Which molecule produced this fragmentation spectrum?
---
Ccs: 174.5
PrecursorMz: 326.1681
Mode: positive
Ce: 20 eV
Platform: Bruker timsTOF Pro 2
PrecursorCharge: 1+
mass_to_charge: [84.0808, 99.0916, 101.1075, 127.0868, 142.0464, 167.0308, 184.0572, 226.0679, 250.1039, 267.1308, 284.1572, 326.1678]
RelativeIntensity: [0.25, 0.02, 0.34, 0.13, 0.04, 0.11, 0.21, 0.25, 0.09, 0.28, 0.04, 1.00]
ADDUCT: [M+H]+
NEUTRAL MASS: 325.1602
PRECURSOR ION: C16H22F2N3O2+
FRAGMENTS: 267.1308 C14H17F2N2O+; 226.0679 C11H10F2NO2+; 101.1075 C5H13N2+
FORMULA: C16H21F2N3O2
GROUPS: amide; primary amine; benzene ring; piperidine; aryl fluoride
SMILES: CC(=O)NC(CC(=O)N1CCCC(N)C1)c1ccc(F)cc1F
